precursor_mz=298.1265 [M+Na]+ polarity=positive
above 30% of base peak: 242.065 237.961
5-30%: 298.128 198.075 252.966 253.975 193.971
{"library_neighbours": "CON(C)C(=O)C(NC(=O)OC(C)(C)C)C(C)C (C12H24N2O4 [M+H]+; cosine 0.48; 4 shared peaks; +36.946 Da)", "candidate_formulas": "C10H21ClF3N3 (-1.2 ppm), C8H17F4N5O (+1.3 ppm), C12H21NO6 (+1.4 ppm), C13H17N5O2 (-3.4 ppm); 6 CHNOPSFCl formulas within 5 ppm", "formula": "C12H21NO6", "precursor_ion": "C12H21NNaO6+", "instrument": "Orbitrap ID-X", "collision_energy": "NCE 15%"}
